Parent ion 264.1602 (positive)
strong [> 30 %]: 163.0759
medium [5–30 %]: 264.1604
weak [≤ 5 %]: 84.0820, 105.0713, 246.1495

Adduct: [M+H]+
Formula: C15H21NO3
Fragments: 163.0759 C10H11O2+; 84.0820 C5H10N+
Rdbe: 6
Smiles: OCC1CCCN1C(=O)c1cc(C)c(OC)c(C)c1
Instrument: Bruker timsTOF Pro 2
Collision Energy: 20 eV
Ccs: 164.7
